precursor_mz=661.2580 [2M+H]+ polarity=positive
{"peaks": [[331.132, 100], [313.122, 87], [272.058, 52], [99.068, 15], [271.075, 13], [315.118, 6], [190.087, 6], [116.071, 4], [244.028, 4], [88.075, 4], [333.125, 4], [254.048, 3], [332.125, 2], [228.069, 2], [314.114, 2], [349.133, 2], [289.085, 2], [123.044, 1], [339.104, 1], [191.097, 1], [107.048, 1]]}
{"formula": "C14H22N2O5S", "rdbe": "5", "smiles": "CC(C)NS(=O)(=O)c1ccc(OCC(=O)NCCCO)cc1", "instrument": "Bruker timsTOF Pro 2", "collision_energy": "20/40/60 eV combined", "ccs": "237.8"}
